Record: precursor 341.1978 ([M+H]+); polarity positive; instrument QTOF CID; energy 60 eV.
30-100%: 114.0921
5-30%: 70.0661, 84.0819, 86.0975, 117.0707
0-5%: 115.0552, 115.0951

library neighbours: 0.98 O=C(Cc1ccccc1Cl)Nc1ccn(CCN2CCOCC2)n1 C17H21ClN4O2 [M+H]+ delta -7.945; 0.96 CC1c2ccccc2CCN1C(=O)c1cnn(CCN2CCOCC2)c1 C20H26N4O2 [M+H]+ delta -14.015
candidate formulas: C19H24N4O2 (+1.8 ppm), C9H25FN10OS (-3.6 ppm), C16H25F5N2 (-9.6 ppm); 37 CHNOPSFCl formulas within 10 ppm
formula: C19H24N4O2
groups: amide, tertiary amine, benzene ring, morpholine, pyrazole
smiles: O=C(Nc1cnn(CCN2CCOCC2)c1)C1(c2ccccc2)CC1
